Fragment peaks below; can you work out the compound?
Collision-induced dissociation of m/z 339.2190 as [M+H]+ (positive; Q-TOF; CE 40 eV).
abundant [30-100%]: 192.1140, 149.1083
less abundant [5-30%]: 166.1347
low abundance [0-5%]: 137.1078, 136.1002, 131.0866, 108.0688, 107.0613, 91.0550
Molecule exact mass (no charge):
338.2107
Give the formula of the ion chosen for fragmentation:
C20H27N4O+
What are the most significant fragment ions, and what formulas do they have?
192.1140 C10H14N3O+; 166.1347 C9H16N3+; 149.1083 C9H13N2+
Fragment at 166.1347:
C9H16N3+
Neutral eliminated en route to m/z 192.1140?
C10H13N
Give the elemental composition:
C20H26N4O
How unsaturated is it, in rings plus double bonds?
10
What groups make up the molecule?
urea; benzene ring; imidazole
Identify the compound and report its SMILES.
O=C(NCCc1cn2c(n1)CCCC2)NCC1CC1c1ccccc1
